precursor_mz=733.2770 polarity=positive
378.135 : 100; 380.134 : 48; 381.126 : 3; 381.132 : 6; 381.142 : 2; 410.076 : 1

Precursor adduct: [2M+Na]+
Formula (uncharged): C20H22ClN3O
Which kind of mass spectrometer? Bruker timsTOF Pro 2
Collision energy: 60 eV
CCS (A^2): 258.5
